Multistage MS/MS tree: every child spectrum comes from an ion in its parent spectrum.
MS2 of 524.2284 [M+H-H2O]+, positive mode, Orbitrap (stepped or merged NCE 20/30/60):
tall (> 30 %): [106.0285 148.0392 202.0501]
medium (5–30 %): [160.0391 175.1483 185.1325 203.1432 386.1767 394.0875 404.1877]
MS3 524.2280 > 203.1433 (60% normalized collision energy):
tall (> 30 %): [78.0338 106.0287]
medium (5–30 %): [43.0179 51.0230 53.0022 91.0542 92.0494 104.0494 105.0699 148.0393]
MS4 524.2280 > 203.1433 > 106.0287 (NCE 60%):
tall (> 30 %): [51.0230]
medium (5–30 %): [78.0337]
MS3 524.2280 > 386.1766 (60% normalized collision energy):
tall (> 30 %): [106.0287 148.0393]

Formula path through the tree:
C29H34NO8+ -(C15H15NO7)-> C14H19O+
C29H34NO8+ -(C4H10O5)-> C25H24NO3+
Formula	C29H35NO9
Smiles	n1cccc(-c2cc3c(c(=O)o2)C(O)C2C4(C)CCC(OC(C)=O)C(C)(COC(C)=O)C4CC(O)C2(C)O3)c1
Name	7-deacetylpyripyropene A
Main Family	Trichocomaceae
